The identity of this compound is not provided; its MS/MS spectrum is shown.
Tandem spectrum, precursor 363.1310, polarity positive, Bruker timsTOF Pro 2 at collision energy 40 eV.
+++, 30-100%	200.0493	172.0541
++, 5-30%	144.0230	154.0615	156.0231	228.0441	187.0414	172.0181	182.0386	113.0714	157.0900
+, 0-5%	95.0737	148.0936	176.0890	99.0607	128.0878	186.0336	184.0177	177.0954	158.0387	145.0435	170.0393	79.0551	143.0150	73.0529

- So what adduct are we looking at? [M+H]+
- Give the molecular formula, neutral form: C14H20F2N4O3S
- Propose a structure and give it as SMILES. O=C(COc1nsnc1N1CCOCC1)NCC1CCCC1(F)F
